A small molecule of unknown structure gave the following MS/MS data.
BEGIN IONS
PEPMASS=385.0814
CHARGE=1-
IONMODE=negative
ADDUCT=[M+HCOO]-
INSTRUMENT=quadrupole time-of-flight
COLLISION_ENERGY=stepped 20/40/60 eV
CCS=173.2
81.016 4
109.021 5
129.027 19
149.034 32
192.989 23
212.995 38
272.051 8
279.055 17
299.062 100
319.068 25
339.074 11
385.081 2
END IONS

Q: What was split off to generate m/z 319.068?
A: CH3FO2
Q: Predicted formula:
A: C11H15F3N4O3S
Q: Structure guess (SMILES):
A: CCC1C(=O)NCCN1S(=O)(=O)c1cnn(CC(F)(F)F)c1
